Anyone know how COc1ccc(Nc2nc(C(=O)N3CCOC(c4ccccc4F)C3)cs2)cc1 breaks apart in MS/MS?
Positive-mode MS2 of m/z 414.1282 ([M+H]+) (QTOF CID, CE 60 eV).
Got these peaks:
strong (>30%): 134.061 150.001 164.017 165.025
medium (5-30%): 77.039 [C6H5+] 107.050 [C7H7O+] 120.045 [C7H6NO+] 134.007 148.994 162.025 174.025 178.033 190.020 205.044 233.038
weak (<5%): 135.059
